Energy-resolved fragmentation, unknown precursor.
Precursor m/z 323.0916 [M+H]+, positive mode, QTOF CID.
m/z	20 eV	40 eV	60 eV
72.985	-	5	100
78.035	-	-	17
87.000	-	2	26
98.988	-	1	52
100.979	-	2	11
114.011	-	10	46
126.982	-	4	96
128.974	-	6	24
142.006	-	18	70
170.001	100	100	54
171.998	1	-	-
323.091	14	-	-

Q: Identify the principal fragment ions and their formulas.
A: 170.001 C7H5ClNO2+; 142.006 C6H5ClNO+; 114.011 C5H5ClN+; 98.988 C4H2ClN+; 78.035 C5H4N+
Q: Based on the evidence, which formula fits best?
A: C14H15ClN4O3
Q: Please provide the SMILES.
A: COc1ncc(C(=O)N2CCC(c3nc(C)no3)C2)cc1Cl
Q: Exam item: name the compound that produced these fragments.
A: 3-chloro-2-methoxy-5-[3-(3-methyl-1,2,4-oxadiazol-5-yl)pyrrolidine-1-carbonyl]pyridine
